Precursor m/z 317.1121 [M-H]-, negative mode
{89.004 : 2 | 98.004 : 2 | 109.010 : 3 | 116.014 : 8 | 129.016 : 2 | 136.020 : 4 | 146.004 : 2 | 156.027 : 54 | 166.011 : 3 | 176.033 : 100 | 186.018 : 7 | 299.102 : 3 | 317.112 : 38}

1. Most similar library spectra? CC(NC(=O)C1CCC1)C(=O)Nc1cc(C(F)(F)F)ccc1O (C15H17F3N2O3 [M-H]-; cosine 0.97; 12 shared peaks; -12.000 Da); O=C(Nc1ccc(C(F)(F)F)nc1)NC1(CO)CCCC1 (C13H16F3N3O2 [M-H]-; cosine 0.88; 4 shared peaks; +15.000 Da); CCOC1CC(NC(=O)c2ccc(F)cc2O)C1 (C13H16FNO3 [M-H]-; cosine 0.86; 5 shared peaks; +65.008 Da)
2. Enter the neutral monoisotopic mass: 318.1191
3. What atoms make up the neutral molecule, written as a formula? C14H17F3N2O3
4. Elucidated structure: CC(C)(C)C(=O)NCC(=O)Nc1cc(C(F)(F)F)ccc1O
5. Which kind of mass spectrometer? Bruker timsTOF Pro 2
6. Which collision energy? stepped 20/40/60 eV
7. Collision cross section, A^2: 172.7
